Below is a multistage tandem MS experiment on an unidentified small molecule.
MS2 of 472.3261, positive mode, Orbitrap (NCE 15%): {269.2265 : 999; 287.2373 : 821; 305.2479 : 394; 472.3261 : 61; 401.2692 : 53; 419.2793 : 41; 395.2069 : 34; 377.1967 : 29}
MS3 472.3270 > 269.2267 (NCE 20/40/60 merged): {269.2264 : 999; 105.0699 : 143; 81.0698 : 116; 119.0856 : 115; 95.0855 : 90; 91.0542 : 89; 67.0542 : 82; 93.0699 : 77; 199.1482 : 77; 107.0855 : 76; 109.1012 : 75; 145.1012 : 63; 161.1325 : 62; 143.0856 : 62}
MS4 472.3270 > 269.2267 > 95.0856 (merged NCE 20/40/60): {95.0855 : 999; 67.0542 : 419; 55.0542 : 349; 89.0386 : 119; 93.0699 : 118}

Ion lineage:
C25H46NO7+ -(C5H17NO7)-> C20H29+ -(C13H18)-> C7H11+
adduct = [M+NH4]+
formula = C25H42O7
smiles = C=C1C(OC2OCC(O)C(O)C2O)CC2C(C)(C)C(O)CCC2(C)C1CCC(C)=CCO
